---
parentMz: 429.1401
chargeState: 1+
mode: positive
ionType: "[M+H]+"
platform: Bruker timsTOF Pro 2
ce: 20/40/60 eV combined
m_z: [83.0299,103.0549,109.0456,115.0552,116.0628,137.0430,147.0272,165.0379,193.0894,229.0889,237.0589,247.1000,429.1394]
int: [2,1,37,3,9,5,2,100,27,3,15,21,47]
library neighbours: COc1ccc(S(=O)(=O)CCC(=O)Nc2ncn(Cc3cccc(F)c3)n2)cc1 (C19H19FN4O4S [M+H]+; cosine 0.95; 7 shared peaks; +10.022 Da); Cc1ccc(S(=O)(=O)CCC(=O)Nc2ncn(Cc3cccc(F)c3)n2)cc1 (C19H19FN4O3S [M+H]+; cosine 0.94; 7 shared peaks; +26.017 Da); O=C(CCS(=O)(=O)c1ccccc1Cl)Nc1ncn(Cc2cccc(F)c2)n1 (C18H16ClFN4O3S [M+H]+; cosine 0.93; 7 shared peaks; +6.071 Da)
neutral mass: 428.1318
formula: C21H21FN4O3S
precursor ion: C21H22FN4O3S+
groups: amide; sulfone; benzene ring; aryl fluoride
smiles: O=C(CCS(=O)(=O)c1ccc2c(c1)CCC2)Nc1ncn(Cc2cccc(F)c2)n1
